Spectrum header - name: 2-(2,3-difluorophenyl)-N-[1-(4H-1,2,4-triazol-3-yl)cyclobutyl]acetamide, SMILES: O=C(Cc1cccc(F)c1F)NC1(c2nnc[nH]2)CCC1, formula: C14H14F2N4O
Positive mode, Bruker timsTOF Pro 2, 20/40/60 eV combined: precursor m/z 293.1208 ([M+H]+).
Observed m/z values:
# +++ >30%
122.0717 [C6H8N3+]
# ++ 5-30%
78.0338 [C5H4N+] 95.0607 107.0482 127.0357 [C7H5F2+] 139.0981 [C6H11N4+] 293.1212 [C14H15F2N4O+]
# + <5%
82.0399 [C3H4N3+]
